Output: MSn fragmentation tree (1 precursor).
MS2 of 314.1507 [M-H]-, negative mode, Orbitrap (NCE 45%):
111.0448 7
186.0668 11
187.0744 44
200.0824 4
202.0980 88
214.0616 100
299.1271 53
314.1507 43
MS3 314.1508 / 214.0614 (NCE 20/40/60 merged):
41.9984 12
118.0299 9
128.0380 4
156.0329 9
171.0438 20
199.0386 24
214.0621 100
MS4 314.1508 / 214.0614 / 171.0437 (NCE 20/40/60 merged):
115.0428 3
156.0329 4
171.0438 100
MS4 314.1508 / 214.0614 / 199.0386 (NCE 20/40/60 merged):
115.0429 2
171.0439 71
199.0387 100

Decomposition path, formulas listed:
C17H20N3O3-, minus C6H12O gives C11H8N3O2-, minus C2H3O gives C9H5N3O-
C17H20N3O3-, minus C6H12O gives C11H8N3O2-, minus CH3 gives C10H5N3O2-
Formula	C17H21N3O3
Smiles	COc1cccc(-c2cc(NC(=O)C3CCOCC3)n(C)n2)c1
